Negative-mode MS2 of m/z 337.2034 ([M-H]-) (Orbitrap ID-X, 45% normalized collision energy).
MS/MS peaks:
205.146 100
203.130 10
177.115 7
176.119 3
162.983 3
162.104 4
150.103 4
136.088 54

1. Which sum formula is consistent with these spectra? C20H26N4O
2. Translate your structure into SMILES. CC(C)c1nccc(NC2CCN(C(=O)CCc3ccccc3)C2)n1
